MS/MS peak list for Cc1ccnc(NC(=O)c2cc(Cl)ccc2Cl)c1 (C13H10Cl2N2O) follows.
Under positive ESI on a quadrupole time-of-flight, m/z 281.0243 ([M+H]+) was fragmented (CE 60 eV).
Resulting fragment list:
74.016; 7 <C6H2+> / 92.050; 11 <C6H6N+> / 108.984; 61 <C6H2Cl+> / 144.961; 100 <C6H3Cl2+>
CCS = 158.1
